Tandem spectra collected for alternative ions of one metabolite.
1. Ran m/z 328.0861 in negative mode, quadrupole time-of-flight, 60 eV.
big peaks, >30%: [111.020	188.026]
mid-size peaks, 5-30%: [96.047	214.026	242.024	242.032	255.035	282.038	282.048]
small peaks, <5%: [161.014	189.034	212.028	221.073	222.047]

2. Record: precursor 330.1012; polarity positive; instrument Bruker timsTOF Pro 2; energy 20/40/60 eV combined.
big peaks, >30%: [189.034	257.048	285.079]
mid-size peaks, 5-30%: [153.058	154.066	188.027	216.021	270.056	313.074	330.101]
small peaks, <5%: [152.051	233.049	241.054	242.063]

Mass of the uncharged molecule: 329.0934 from 328.0861 as [M-H]-; 329.0939 from 330.1012 as [M+H]+.
FORMULA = C17H16ClN3O2
FRAGMENTS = from the [M+H]+ precursor, 285.079 C16H14ClN2O+, 257.048 C14H10ClN2O+, 216.021 C12H7ClNO+, 188.027 C11H7ClN+, 154.066 C11H8N+
SMILES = NC(=O)C1(NC(=O)c2cncc(-c3ccc(Cl)cc3)c2)CCC1
NAME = N-(1-carbamoylcyclobutyl)-5-(4-chlorophenyl)pyridine-3-carboxamide
